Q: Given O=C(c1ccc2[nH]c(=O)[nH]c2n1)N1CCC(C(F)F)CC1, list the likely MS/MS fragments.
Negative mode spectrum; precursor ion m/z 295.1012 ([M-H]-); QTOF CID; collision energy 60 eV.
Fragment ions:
Peak m/z	RelativeIntensity	label
78.022	35
89.015	321
90.022	244
91.030	69
105.033	133
107.025	123
132.020	61	C6H2N3O-
133.028	1000
134.036	374	C6H4N3O-
147.043	50
173.047	36	C8H5N4O-
275.095	45	C13H12FN4O2-
